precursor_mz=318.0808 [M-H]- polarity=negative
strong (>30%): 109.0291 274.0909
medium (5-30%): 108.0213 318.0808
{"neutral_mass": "319.0878", "formula": "C16H17NO4S", "smiles": "CN(CC1COc2ccccc2O1)C(C(=O)O)c1ccsc1", "instrument": "Orbitrap ID-X", "collision_energy": "15% (normalized)"}
